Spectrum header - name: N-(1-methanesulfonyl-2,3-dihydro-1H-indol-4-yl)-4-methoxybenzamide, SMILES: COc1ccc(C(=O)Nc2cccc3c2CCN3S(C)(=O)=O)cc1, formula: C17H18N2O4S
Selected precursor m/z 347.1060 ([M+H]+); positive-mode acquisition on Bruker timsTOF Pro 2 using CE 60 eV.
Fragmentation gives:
77.040|40(C6H5+) 79.055|3(C6H7+) 92.027|18(C6H4O+) 107.050|35(C7H7O+) 135.045|100(C8H7O2+)
